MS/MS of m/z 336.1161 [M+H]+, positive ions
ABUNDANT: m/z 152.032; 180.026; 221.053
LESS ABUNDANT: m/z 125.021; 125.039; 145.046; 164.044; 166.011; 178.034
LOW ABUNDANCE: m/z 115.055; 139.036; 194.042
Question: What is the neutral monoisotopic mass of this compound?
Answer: 335.1081
Question: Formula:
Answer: C16H15F2N3O3
Question: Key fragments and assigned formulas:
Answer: 221.053 C11H7F2N2O+, 178.034 C9H4F2N2+, 164.044 C7H6N3O2+
Question: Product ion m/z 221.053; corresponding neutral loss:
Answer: C5H9NO2
Question: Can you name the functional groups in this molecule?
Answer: carboxylic acid; amide; benzene ring; pyrrolidine; pyrazole; aryl fluoride
Question: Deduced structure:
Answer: Cn1cc(C(=O)N2CCC(C(=O)O)C2)c(-c2ccc(F)cc2F)n1
Question: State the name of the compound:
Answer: 1-[3-(2,4-difluorophenyl)-1-methyl-1H-pyrazole-4-carbonyl]pyrrolidine-3-carboxylic acid
Question: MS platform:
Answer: Bruker timsTOF Pro 2
Question: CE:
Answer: 60 eV
Question: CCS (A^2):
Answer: 173.2
